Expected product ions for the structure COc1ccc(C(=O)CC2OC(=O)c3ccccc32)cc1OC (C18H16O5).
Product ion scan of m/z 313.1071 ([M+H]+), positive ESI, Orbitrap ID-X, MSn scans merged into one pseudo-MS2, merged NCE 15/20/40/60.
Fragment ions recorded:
66.046 : 28;
77.038 : 20 C6H5+;
79.054 : 15 C6H7+;
94.041 : 16 C6H6O+;
95.049 : 13 C6H7O+;
122.036 : 10 C7H6O2+;
137.060 : 12 C8H9O2+;
165.055 : 100 C9H9O3+
